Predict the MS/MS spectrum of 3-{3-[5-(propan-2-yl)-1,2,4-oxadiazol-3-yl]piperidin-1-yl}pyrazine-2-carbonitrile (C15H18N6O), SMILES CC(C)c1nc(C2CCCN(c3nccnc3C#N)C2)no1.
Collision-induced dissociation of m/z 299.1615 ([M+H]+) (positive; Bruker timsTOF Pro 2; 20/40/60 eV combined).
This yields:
m/z: 299.162,229.120,212.093,187.098,184.064,159.067,133.053,185.079,213.092,132.056,157.053,171.067,88.076,109.077,104.025,195.067,170.069,158.069,147.067,79.030
rel. int.: 999,661,481,200,191,143,115,104,72,70,68,65,64,64,63,63,62,60,54,50
assignment: C15H19N6O+,C11H13N6+,C11H10N5+,C10H11N4+,-,C8H7N4+,-,-,-,C7H6N3+,C8H5N4+,C9H7N4+,-,C6H9N2+,C5H2N3+,-,-,-,C7H7N4+,C4H3N2+
Collision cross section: 169.1
